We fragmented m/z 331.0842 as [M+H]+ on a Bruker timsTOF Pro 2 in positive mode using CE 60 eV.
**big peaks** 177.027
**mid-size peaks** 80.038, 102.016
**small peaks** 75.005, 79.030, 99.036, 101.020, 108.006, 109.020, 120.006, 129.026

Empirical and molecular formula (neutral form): C13H13F3N4OS. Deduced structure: Cc1csc(N(C(=O)c2cc(C(F)(F)F)n(C)n2)C2CC2)n1.
